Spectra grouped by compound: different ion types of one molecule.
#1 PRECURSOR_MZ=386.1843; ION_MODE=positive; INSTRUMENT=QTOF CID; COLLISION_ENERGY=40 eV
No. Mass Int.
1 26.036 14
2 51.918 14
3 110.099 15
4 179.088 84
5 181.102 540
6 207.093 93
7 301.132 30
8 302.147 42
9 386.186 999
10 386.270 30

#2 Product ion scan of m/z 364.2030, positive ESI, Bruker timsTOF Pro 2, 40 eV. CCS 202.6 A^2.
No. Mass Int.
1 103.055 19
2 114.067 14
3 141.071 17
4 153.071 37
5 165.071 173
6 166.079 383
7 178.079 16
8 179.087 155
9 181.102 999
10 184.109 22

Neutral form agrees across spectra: 363.1951 from 386.1843 as [M+Na]+, 363.1957 from 364.2030 as [M+H]+.
- What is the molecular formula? C22H25N3O2
- Peak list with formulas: from the [M+Na]+ precursor, 181.102 C14H13+
- Proposed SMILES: C(=O)(CCc1nnc(C(C)C)o1)NC(C)c1ccc(-c2ccccc2)cc1
